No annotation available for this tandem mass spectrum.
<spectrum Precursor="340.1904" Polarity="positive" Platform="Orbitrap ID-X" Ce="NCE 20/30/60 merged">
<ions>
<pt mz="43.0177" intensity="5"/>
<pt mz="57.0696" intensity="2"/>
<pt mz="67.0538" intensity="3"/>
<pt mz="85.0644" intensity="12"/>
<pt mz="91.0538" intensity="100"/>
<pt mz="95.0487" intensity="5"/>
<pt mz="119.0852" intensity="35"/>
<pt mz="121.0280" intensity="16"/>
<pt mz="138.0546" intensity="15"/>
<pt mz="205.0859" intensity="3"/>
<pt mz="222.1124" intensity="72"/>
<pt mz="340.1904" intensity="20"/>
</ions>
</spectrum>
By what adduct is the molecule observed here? [M+H]+
Neutral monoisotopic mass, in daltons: 339.1834
Precursor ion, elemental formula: C21H26NO3+
Top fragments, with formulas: 222.1124 C12H16NO3+, 119.0852 C9H11+, 91.0538 C7H7+
m/z 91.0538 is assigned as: C7H7+
Determine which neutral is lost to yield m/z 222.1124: C9H10
Hallmark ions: 91.0538 = benzyl/tropylium, 57.0696 = butyl cation
Assigned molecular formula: C21H25NO3
Unsaturation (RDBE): 10
What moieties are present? amide, benzene ring
Compound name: N-(1-phenylpropyl)-4-(tetrahydro-2-furanylmethoxy)benzamide
Putative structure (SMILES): CCC(NC(=O)c1ccc(OCC2CCCO2)cc1)c1ccccc1
